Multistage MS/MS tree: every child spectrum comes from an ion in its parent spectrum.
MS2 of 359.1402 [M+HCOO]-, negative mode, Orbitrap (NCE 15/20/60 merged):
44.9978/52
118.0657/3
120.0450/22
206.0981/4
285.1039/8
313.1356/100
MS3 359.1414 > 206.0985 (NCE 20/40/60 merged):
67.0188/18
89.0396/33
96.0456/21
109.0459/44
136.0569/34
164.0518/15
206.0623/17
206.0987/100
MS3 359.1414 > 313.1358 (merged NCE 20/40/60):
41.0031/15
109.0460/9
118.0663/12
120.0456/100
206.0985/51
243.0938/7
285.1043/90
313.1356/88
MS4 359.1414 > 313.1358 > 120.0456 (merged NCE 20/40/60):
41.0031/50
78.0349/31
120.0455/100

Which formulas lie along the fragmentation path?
C19H20FN2O4- -(C7H7NO3)-> C12H13FNO-
C19H20FN2O4- -(CH2O2)-> C18H18FN2O2- -(C11H12FNO)-> C7H6NO-
{"formula": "C18H19FN2O2", "smiles": "Cc1ccc(CNC(=O)C2CCOC2c2ccncc2)cc1F"}
